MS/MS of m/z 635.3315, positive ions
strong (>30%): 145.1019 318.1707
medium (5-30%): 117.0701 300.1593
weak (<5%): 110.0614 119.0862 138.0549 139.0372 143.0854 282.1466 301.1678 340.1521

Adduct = [2M+H]+
Formula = C18H23NO4
Smiles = CC1(c2ccccc2)CC(NC(=O)C2=CC(O)C(O)C(O)C2)C1
Instrument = Bruker timsTOF Pro 2
Collision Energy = stepped 20/40/60 eV
Ccs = 258.9
